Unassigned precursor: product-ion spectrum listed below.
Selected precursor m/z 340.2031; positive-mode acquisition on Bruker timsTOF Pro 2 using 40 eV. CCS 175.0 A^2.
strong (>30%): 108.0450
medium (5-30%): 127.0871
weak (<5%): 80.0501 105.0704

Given [M+H]+, one obtains M = 340.2031 - 1.0073 = 339.1958 Da.
Exam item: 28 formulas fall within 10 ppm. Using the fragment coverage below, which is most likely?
C13H25N9S +1.4 ppm, 100%
C20H25N3O2 +3.4 ppm, 100%
C15H26ClN7 +5.9 ppm, 100%
C15H23F2N7 -7.3 ppm, 100%
NOTE: C20H25N3O2 and C13H25N9S tie on coverage -> reporting C20H25N3O2 (+3.4 ppm, RDBE 10)
MS2 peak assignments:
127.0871 C6H11N2O+, loss of C14H15NO
108.0450 C6H6NO+, loss of C14H20N2O
105.0704 C8H9+, loss of C12H17N3O2
80.0501 C5H6N+, loss of C15H20N2O2
Substructures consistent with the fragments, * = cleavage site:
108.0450 *C(=O)c1cccn1C
105.0704 *CCc1ccccc1
80.0501 *c1cccn1C
The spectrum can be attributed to 1-[4-(1-methyl-1H-pyrrole-2-carbonyl)-1,4-diazepan-1-yl]-3-phenylpropan-1-one, C20H25N3O2, Cn1cccc1C(=O)N1CCCN(C(=O)CCc2ccccc2)CC1.
